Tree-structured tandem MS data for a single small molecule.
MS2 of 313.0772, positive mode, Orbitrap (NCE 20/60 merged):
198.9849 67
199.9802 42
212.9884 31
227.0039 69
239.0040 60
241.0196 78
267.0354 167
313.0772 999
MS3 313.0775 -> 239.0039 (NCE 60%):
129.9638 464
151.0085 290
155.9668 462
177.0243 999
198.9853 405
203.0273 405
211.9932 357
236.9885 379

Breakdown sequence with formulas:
C14H18ClN2O2S+ -(C4H10O)-> C10H8ClN2OS+
{"adduct": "[M+H]+", "formula": "C14H17ClN2O2S", "smiles": "COc1ccc(Cl)c2sc(N3CCCC(CO)C3)nc12"}
